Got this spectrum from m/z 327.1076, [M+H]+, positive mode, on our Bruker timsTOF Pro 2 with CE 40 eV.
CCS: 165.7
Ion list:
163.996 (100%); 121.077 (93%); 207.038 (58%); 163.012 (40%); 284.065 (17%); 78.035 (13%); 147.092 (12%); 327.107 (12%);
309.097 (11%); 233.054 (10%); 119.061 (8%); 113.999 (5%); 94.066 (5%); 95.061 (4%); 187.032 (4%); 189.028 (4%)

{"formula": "C14H13F3N4O2", "precursor_ion": "C14H14F3N4O2+", "fragments": "309.097 C14H12F3N4O+; 284.065 C12H9F3N3O2+; 233.054 C9H8F3N2O2+; 207.038 C7H6F3N2O2+; 163.996 C5HF3NO2+; 163.012 C5H2F3N2O+; 119.061 C7H7N2+; 95.061 C5H7N2+", "neutral_losses": "H2O (water) to 309.097", "groups": "amide; pyridine; piperazine; trifluoromethyl", "smiles": "O=C(c1ncoc1C(F)(F)F)N1CCN(c2ccccn2)CC1"}
